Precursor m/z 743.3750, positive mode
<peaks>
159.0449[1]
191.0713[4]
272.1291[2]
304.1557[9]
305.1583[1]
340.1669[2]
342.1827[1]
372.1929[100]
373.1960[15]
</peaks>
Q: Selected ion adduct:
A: [2M+H]+
Q: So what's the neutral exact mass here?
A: 371.1845
Q: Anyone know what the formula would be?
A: C20H25N3O4
Q: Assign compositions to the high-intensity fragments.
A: 372.1929 C20H26N3O4+; 191.0713 C11H11O3+
Q: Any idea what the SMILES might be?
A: COC1(c2cccc(C(=O)NC3CC(Cn4ccnc4)CC3O)c2)COC1
Q: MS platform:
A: Bruker timsTOF Pro 2
Q: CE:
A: 20/40/60 eV combined
Q: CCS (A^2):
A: 259.4
